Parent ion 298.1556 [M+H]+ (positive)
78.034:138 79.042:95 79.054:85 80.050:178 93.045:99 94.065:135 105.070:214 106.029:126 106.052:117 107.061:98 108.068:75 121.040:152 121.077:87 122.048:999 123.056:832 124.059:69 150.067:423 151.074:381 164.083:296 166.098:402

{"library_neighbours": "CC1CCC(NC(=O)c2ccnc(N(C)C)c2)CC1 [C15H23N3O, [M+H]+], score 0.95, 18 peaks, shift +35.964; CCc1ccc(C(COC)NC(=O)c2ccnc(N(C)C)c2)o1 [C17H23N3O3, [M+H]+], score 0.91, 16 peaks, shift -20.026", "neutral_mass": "297.1477", "candidate_formulas": "C10H19N9S (-0.3 ppm), C17H19N3O2 (+2.0 ppm), C11H21F2N3O4 (-5.7 ppm); 22 CHNOPSFCl formulas within 10 ppm", "formula": "C17H19N3O2", "fragments": "166.098 C8H12N3O+, 164.083 C8H10N3O+, 150.067 C7H8N3O+, 123.056 C6H7N2O+, 122.048 C6H6N2O+", "smiles": "CN(C)c1cc(C(=O)NC2CCOc3ccccc32)ccn1", "instrument": "Bruker timsTOF Pro 2", "collision_energy": "60 eV", "ccs": "179.5"}
